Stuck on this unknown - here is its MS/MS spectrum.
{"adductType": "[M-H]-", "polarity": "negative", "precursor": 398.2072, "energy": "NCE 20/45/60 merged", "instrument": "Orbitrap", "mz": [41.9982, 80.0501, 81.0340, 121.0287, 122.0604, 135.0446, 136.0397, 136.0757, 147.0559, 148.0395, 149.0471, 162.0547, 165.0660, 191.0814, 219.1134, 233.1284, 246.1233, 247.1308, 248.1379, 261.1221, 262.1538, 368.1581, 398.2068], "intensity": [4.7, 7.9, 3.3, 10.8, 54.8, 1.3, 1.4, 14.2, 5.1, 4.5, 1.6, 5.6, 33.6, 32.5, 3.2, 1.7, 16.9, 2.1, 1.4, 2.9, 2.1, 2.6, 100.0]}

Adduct [M-H]- -> M = 398.2072 + 1.0073 = 399.2145 Da
Exam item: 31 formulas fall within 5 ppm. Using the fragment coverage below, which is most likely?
C15H26FN9O3 +0.5 ppm, 100%
C22H29N3O4 -3.3 ppm, 100%
C18H25N9O2 +3.4 ppm, 100%
Coverage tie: C22H29N3O4 and C18H25N9O2. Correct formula C22H29N3O4, mass error -3.3 ppm, RDBE 10.
Fragment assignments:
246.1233 C13H16N3O2-, loss of C9H12O2
191.0814 C10H11N2O2-, loss of C12H17NO2
165.0660 C8H9N2O2-, loss of C14H19NO2
136.0757 C8H10NO-, loss of C14H18N2O3
122.0604 C7H8NO-, loss of C15H20N2O3
121.0287 C7H5O2-, loss of C15H23N3O2
80.0501 C5H6N-, loss of C17H22N2O4
Final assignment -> EiM08-38956, C22H29N3O4, COc1ccc(CN2CCC(NC(=O)c3c(C)cc(C)[nH]c3=O)CC2)cc1OC
